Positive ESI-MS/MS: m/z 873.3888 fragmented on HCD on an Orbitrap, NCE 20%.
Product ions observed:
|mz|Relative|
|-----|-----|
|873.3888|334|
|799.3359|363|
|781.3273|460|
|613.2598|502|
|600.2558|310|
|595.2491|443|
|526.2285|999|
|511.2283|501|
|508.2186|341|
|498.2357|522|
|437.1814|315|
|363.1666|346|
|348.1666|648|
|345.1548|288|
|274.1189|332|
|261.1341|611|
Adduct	[M+H]+
Neutral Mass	872.3817
Formula	C42H52N10O11
Fragments	781.3273 C35H45N10O11+, 508.2186 C26H30N5O6+, 363.1666 C17H23N4O5+, 348.1666 C16H22N5O4+, 261.1341 C13H17N4O2+
Neutral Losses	C7H8 (toluene) to 781.3273
Name	Leucokinin VIII
Smiles	CC(NC(=O)CN)C(=O)NC(CO)C(=O)NC(Cc1ccccc1)C(=O)NC(Cc1ccc(O)cc1)C(=O)NC(CO)C(=O)NC(Cc1c[nH]c2ccccc12)C(=O)NCC(N)=O
